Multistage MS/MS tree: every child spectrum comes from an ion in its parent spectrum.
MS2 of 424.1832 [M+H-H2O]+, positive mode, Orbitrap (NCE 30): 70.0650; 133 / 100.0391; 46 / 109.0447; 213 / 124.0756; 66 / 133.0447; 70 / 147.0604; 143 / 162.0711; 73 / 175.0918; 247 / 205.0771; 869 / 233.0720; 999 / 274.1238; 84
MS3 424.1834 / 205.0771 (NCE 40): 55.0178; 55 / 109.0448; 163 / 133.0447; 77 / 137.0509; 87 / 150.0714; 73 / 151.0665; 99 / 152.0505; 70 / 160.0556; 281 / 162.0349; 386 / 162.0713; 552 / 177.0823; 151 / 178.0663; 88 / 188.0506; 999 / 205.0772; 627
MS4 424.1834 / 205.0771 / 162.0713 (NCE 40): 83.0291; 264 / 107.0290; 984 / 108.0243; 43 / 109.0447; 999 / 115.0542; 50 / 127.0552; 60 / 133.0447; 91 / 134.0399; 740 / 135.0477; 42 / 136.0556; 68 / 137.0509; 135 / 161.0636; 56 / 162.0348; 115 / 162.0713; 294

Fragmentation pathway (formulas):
C24H24F2N3O2+, minus C13H14FNO gives C11H10FN2O+, minus CHNO gives C10H9FN+
Formula: C24H25F2N3O3
Smiles: Cc1cc(-c2noc(CCC(=O)N3CCCC3CC(O)c3ccc(F)cc3)n2)ccc1F
